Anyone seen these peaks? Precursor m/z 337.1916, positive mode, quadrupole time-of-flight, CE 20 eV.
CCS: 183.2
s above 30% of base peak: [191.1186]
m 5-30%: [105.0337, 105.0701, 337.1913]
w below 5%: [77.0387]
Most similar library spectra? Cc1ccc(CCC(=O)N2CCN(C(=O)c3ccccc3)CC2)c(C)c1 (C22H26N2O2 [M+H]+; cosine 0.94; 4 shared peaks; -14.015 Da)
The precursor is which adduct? [M+H]+
Elemental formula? C21H24N2O2
Top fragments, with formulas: 191.1186 C11H15N2O+; 105.0701 C8H9+; 105.0337 C7H5O+
Best-matching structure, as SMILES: CC(CC(=O)N1CCN(C(=O)c2ccccc2)CC1)c1ccccc1
